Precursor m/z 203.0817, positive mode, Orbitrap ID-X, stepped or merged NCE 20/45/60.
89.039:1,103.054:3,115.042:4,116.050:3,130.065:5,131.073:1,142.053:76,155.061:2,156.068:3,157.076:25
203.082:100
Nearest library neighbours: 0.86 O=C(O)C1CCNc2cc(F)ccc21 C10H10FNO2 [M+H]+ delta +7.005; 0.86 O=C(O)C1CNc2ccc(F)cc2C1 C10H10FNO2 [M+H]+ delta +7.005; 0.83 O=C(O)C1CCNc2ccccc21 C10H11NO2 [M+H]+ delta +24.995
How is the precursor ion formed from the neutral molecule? [M+H]+
Molecular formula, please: C11H10N2O2
PRECURSOR_FORMULA: C11H11N2O2+
Peak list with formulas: 157.076 C10H9N2+; 142.053 C9H6N2+
What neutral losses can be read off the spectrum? CH2O2 (formic acid (or H2O + CO)) to 157.076
What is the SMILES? Cn1cc(-c2ccccc2)nc1C(=O)O
Compound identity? 1-methyl-4-phenyl-1H-Imidazole-2-carboxylic acid
